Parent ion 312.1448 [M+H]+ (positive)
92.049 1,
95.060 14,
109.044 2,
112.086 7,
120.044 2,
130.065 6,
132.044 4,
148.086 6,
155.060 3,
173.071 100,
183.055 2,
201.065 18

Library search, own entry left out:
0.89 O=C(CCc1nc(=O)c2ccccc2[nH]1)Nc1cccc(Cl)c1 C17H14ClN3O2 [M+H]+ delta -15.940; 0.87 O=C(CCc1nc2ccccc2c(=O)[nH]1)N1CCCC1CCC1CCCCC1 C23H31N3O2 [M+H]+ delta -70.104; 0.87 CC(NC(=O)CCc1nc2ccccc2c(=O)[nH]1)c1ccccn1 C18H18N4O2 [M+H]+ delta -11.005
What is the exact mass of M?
311.1382
What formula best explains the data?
C16H17N5O2
Which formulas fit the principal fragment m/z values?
201.065 C11H9N2O2+; 173.071 C10H9N2O+; 148.086 C8H10N3+; 112.086 C5H10N3+; 95.060 C5H7N2+
Identify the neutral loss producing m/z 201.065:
C5H9N3
Which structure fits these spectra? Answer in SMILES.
Cc1n[nH]c(C)c1NC(=O)CCc1nc(=O)c2ccccc2[nH]1
MS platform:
Orbitrap ID-X
CE:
NCE 60
